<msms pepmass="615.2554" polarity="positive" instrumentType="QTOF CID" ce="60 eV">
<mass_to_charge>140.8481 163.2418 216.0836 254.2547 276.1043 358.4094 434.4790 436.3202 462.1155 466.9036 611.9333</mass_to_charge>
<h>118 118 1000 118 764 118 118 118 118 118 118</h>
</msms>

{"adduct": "[2M+H]+", "formula": "C16H21NO3S", "smiles": "CCN(CC(OC)OC)C(=O)Cc1csc2ccccc12"}
